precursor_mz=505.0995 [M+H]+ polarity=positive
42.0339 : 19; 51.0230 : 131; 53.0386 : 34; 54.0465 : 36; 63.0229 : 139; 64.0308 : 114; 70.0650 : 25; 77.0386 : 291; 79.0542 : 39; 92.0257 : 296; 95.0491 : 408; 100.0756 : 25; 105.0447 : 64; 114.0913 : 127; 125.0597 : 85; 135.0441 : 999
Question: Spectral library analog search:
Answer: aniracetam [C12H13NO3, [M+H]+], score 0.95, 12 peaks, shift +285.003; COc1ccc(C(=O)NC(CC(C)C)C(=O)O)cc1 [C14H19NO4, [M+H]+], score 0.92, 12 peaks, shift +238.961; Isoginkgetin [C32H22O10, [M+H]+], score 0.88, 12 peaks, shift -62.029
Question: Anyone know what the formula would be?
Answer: C23H25IN2O3
Question: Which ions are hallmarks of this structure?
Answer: 135.0441 = methylenedioxybenzyl or methoxybenzoyl; 100.0756 = methylene-morpholinium; 77.0386 = phenyl
Question: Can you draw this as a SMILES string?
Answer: COc1ccc(C(=O)c2c(C)n(CCN3CCOCC3)c3cc(I)ccc23)cc1
Question: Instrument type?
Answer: Orbitrap ID-X, MSn scans merged into one pseudo-MS2
Question: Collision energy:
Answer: NCE 20/30/40/60 merged
